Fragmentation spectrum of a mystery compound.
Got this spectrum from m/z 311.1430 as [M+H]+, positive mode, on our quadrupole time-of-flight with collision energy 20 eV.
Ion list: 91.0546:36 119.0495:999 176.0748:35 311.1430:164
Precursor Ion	C15H23N2O3S+
Fragments	176.0748 C7H14NO2S+; 119.0495 C8H7O+; 91.0546 C7H7+
Formula	C15H22N2O3S
Groups	amide; sulfonamide; benzene ring; piperidine
Smiles	CCS(=O)(=O)N1CCC(NC(=O)c2cccc(C)c2)CC1
